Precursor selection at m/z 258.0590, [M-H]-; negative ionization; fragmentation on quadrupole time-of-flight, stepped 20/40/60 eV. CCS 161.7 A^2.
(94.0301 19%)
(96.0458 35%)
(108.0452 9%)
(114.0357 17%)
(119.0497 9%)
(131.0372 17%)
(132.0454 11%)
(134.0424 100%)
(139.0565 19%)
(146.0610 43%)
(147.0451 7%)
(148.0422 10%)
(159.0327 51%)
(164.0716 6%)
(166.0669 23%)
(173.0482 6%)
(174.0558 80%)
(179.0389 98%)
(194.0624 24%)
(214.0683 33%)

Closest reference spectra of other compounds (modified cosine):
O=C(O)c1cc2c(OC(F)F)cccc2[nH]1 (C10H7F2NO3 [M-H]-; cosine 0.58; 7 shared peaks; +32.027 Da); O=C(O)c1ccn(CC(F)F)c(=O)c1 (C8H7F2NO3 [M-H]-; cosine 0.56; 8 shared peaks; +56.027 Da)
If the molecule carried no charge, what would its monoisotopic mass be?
259.0656
Give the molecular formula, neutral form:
C11H11F2NO4
Can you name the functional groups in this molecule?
carboxylic acid; amide; furan
What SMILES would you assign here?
CC1(C(=O)NCc2ccc(C(=O)O)o2)CC1(F)F
